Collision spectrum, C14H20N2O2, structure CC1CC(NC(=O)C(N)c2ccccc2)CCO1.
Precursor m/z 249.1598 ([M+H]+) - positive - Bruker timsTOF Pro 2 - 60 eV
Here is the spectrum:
strong: 91.055 / 79.055 / 106.066 / 77.039 | medium: 97.066 | weak: 105.071 / 65.039
